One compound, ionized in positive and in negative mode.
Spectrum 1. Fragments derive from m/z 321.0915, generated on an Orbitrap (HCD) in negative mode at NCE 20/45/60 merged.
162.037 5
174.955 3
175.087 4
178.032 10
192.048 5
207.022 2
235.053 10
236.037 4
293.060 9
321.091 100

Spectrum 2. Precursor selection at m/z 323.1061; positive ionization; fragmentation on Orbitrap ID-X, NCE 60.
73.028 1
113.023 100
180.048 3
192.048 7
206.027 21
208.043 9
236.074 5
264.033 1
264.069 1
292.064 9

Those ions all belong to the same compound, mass 322.0988 from 321.0915 as [M-H]-; 322.0988 from 323.1061 as [M+H]+.
MolecularFormula: C15H18N2O4S. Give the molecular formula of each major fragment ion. from the [M-H]- precursor, 293.060 C13H13N2O4S-; 235.053 C11H11N2O2S-; 192.048 C10H10NOS-; 178.032 C9H8NOS-; 162.037 C9H8NS-. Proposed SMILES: C1CCc2sc(NC(=O)C3=COCCO3)c(C(=O)NC)c2C1.
